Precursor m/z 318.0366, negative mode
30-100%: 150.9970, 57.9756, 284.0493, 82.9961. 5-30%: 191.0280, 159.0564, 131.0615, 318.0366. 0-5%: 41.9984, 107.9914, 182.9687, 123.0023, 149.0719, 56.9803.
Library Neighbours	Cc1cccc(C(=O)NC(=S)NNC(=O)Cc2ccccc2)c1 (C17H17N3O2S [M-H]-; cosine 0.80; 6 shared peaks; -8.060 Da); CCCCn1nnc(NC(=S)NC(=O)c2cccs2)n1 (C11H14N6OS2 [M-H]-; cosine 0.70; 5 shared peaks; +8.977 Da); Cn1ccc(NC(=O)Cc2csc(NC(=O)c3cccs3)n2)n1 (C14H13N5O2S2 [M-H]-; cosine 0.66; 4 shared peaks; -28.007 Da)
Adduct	[M-H]-
Formula	C14H13N3O2S2
Fragments	191.0280 C9H7N2OS-, 82.9961 C4H3S-, 57.9756 CNS-
Smiles	c1(C(=O)NC(=S)NNC(=O)c2cccc(C)c2)cccs1
Instrument	Orbitrap ID-X, MSn scans merged into one pseudo-MS2
Collision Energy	merged NCE 15/20/40/60
